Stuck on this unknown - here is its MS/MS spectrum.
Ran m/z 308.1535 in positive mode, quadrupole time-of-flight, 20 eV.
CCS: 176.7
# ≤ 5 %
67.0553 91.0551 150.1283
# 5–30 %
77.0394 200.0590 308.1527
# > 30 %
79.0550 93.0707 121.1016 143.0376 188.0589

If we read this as [M+H]+, the neutral should be 308.1535 - 1.0073 = 307.1462 Da.
Elemental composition C16H22ClN3O (+3.5 ppm, RDBE 7), picked from 23 formulas within 10 ppm.
Peak-by-peak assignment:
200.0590 C8H11ClN3O+, loss of C8H12
188.0589 C7H11ClN3O+, loss of C9H12
143.0376 C6H8ClN2+, loss of C10H15NO
121.1016 C9H13+, loss of C7H10ClN3O
93.0707 C7H9+, loss of C9H14ClN3O
91.0551 C7H7+, loss of C9H16ClN3O
79.0550 C6H7+, loss of C10H16ClN3O
77.0394 C6H5+, loss of C10H18ClN3O
67.0553 C5H7+, loss of C11H16ClN3O
Structure: Cc1nn(CC(=O)N2CC3(CCC3)C2C2CC2)c(C)c1Cl (C16H22ClN3O).
